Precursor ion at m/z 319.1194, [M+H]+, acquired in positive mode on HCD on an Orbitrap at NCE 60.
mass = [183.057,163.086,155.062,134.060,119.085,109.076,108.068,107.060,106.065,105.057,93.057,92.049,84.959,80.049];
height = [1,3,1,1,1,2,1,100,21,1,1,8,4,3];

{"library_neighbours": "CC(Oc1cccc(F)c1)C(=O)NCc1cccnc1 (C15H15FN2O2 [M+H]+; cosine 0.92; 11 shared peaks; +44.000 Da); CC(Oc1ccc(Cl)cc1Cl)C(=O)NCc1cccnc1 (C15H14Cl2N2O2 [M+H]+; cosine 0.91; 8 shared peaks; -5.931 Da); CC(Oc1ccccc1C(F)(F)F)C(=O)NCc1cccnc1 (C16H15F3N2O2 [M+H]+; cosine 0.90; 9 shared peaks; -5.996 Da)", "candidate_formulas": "C11H14N10S (-0.7 ppm), C18H14N4O2 (+1.4 ppm), C11H20F2O8 (-1.6 ppm), C12H21F3O4S (+2.7 ppm), C17H19ClN2O2 (-4.3 ppm); 32 CHNOPSFCl formulas within 5 ppm", "formula": "C17H19ClN2O2", "smiles": "Cc1cc(OC(C)C(=O)NCc2cccnc2)cc(C)c1Cl"}
